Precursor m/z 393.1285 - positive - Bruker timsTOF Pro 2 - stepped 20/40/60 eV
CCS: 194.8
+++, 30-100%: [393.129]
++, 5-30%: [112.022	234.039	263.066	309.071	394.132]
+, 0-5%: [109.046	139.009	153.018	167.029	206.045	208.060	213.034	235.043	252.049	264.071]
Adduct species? [M+H]+. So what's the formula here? C19H21FN2O4S. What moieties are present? carboxylic acid; amide; benzene ring; thiazole; aryl fluoride. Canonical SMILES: Cc1nc(Cc2ccc(F)cc2)sc1C(=O)N(CC(=O)O)C1CCOCC1. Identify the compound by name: 2-(1-{2-[(4-fluorophenyl)methyl]-4-methyl-1,3-thiazol-5-yl}-N-(oxan-4-yl)formamido)acetic acid.
